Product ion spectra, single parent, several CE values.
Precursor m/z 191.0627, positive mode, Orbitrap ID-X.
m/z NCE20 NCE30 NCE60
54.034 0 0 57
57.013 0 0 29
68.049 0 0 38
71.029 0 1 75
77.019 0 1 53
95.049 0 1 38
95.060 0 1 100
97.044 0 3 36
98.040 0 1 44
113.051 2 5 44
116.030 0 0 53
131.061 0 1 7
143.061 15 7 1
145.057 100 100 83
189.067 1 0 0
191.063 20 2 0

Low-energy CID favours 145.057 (C6H7F2N2+), whereas high-energy CID favours 95.060 (C5H7N2+).
Adduct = [M+H]+
Fragments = 145.057 C6H7F2N2+, 143.061 C6H8FN2O+, 116.030 C5H4F2N+, 113.051 C5H6FN2+, 98.040 C5H5FN+, 95.060 C5H7N2+
Formula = C7H8F2N2O2
Smiles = FC(F)c1cc(C)nn1CC(=O)O
